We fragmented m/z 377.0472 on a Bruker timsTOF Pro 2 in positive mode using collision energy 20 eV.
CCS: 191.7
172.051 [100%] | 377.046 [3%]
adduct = [M+H]+
formula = C16H13ClN4O3S
fragments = 172.051 C9H6N3O+
groups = amide, sulfone, benzene ring, aryl chloride
smiles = c1cc(S(C)(=O)=O)cc(NC(=O)c2cnn(-c3ccccc3)n2)c1Cl
